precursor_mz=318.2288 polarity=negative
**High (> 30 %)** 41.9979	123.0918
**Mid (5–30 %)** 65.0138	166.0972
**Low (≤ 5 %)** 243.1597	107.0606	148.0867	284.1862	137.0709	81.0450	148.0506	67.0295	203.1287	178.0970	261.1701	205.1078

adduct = [M-H]-
formula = C17H29N5O
fragments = 243.1597 C14H19N4-, 166.0972 C8H12N3O-, 123.0918 C7H11N2-, 65.0138 C3HN2-, 41.9979 CNO-
diagnostic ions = 41.9979 = cyanate
smiles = CC1(C)CC(=NNC(=O)c2cc(C(C)(C)C)[nH]n2)CC(C)(C)N1
instrument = Orbitrap ID-X
collision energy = NCE 60%
